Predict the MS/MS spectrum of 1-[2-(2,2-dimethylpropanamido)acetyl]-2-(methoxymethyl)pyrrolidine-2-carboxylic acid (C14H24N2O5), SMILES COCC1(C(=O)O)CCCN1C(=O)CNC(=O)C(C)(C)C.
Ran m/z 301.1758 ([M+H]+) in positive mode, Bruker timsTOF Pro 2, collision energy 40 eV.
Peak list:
82.0652,26.2 85.0646,5.1 100.0761,5.1 110.0603,12.0 114.0915,100.0 125.0155,21.7 127.0119,6.5 128.0708,47.8 155.0262,14.7 160.0969,19.1
Ion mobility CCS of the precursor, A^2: 168.5
